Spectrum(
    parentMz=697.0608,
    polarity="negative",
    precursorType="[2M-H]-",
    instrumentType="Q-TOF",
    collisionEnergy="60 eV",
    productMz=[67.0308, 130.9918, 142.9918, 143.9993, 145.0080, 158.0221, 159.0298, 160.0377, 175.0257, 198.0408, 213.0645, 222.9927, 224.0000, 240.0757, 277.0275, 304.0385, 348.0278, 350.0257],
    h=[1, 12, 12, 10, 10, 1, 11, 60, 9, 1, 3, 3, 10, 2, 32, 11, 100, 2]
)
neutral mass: 349.0344
formula: C12H10F3N3O4S
smiles: Cn1cc(S(=O)(=O)Nc2cc(C(=O)O)cc(C(F)(F)F)c2)cn1
name: 3-(1-methyl-1H-pyrazole-4-sulfonamido)-5-(trifluoromethyl)benzoic acid
